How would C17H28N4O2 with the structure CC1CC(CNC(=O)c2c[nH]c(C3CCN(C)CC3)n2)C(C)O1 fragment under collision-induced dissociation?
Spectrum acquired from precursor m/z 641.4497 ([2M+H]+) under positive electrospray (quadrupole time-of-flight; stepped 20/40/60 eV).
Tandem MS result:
#m/z|intensità
321.2285|100
192.1129|25
Collision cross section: 268.9
